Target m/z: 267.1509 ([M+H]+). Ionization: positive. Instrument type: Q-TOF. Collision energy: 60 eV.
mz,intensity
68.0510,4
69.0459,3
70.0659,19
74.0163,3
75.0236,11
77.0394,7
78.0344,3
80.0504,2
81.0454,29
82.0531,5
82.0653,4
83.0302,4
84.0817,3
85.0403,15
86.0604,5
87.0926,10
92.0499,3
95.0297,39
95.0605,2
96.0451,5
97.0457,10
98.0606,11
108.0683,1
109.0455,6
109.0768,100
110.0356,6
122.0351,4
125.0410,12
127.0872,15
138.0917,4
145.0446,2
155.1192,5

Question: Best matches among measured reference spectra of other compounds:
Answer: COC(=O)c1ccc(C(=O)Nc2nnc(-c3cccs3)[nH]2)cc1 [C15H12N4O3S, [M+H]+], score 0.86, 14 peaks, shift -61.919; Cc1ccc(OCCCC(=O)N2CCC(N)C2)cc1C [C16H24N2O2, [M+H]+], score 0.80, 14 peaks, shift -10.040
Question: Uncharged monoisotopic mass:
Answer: 266.1431
Question: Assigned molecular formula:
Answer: C14H19FN2O2
Question: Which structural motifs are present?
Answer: amide, primary amine, benzene ring, pyrrolidine, aryl fluoride
Question: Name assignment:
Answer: 1-(3-aminopyrrolidin-1-yl)-4-(4-fluorophenoxy)butan-1-one
Question: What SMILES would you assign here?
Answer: c1cc(F)ccc1OCCCC(=O)N1CCC(N)C1
